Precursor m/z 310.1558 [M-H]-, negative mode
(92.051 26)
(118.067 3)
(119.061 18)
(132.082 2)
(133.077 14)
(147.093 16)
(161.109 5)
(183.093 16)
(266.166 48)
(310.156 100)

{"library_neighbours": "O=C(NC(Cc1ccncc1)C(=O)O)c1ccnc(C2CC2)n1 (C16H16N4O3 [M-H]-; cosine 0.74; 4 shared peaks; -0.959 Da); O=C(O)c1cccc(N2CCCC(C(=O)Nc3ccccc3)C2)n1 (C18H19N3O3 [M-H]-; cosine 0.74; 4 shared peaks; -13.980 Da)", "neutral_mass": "311.1634", "formula": "C18H21N3O2", "rdbe": "10", "groups": "carboxylic acid; tertiary amine; aniline nitrogen; benzene ring; pyridine; piperazine", "smiles": "CC1CN(Cc2ncccc2C(=O)O)CCN1c1ccccc1", "name": "2-[(3-methyl-4-phenylpiperazin-1-yl)methyl]pyridine-3-carboxylic acid", "instrument": "Bruker timsTOF Pro 2", "collision_energy": "20 eV", "ccs": "179.9"}
